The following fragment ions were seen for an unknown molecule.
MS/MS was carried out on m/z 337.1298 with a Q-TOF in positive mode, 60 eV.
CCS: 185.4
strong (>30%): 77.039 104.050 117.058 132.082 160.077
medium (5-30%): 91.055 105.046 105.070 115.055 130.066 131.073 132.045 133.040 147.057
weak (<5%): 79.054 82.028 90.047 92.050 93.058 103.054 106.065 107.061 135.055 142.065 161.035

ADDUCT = [M+H]+
FORMULA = C18H16N4O3
SMILES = O=C(NC1CC(=O)N(c2ccccc2)C1)c1ccc2[nH]c(=O)[nH]c2c1
NAME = 2-oxo-N-(5-oxo-1-phenylpyrrolidin-3-yl)-2,3-dihydro-1H-1,3-benzodiazole-5-carboxamide
